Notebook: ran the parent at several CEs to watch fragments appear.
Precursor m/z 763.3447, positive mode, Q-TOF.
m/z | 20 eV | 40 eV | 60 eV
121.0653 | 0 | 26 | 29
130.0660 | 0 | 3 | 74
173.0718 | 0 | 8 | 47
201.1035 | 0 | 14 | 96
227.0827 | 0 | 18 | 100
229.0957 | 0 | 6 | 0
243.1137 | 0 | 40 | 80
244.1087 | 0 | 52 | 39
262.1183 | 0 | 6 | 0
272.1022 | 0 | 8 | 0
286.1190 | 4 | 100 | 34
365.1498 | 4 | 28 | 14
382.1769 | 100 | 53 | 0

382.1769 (C21H24N3O4+) rules the low-energy spectrum, and 227.0827 (C13H11N2O2+) rules the high-energy one.
{"adduct": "[2M+H]+", "fragments": "382.1769 C21H24N3O4+; 365.1498 C21H21N2O4+; 286.1190 C15H16N3O3+; 244.1087 C13H14N3O2+; 243.1137 C14H15N2O2+; 227.0827 C13H11N2O2+; 201.1035 C12H13N2O+; 173.0718 C10H9N2O+", "formula": "C21H23N3O4", "smiles": "CCc1ccc(C2COCCN2C(=O)Cn2cc(C(N)=O)c3ccccc32)o1", "name": "1-{2-[3-(5-ethylfuran-2-yl)morpholin-4-yl]-2-oxoethyl}-1H-indole-3-carboxamide"}
